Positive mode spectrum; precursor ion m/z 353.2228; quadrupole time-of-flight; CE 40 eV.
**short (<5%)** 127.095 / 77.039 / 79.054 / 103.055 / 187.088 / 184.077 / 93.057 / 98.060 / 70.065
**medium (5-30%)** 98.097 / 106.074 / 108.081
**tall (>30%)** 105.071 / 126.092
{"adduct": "[M+H]+", "candidate_formulas": "C22H28N2O2 (+1.3 ppm), C18H34ClFO3 (-7.2 ppm), C14H29FN4O5 (+9.4 ppm); 31 CHNOPSFCl formulas within 10 ppm", "formula": "C22H28N2O2", "rdbe": "10", "smiles": "Cc1cccc(COc2ccc(CNC(=O)C3CCN(C)CC3)cc2)c1"}
